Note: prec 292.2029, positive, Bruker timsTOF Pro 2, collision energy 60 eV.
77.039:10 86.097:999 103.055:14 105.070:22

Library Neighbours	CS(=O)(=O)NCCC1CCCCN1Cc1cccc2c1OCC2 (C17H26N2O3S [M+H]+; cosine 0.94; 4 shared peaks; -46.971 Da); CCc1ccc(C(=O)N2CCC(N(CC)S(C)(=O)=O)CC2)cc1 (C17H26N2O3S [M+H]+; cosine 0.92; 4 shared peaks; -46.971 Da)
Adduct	[M+H]+
Neutral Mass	291.1947
Formula	C16H25N3O2
Smiles	CCN(CC)CC(=O)NCCc1cccc(C(=O)NC)c1
